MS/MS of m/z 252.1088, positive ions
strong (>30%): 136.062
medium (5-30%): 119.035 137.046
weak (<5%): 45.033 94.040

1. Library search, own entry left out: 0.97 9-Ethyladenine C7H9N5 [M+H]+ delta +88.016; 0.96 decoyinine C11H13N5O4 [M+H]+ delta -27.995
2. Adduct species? [M+H]+
3. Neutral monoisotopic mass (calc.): 251.1018
4. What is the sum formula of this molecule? C10H13N5O3
5. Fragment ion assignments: 136.062 C5H6N5+; 119.035 C5H3N4+
6. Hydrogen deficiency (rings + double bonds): 7
7. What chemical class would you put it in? Purine 2-deoxyribonucleosides
8. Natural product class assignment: Carbohydrates / Nucleosides / Purine nucleos(t)ides
9. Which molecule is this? 2'-deoxyadenosine
10. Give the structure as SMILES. Nc1ncnc2c1ncn2C1CC(O)C(CO)O1
11. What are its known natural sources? Homo sapiens, Escherichia coli and 1 more
12. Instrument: Orbitrap ID-X
13. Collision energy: NCE 60
